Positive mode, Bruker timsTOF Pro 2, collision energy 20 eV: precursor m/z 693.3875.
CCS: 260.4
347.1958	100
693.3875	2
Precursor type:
[2M+H]+
Chemical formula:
C19H26N2O4
